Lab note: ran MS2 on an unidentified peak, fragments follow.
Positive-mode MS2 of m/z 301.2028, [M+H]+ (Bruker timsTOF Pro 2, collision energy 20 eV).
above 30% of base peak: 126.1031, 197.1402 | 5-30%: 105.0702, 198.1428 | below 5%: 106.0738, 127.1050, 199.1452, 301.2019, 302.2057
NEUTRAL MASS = 300.1950
PRECURSOR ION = C17H25N4O+
FRAGMENTS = 197.1402 C9H17N4O+, 126.1031 C6H12N3+, 105.0702 C8H9+
FORMULA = C17H24N4O
RDBE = 8
GROUPS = amide, tertiary amine, benzene ring, pyrazole
SMILES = Cc1nn(C)c(C)c1NC(=O)CN(C)C(C)c1ccccc1
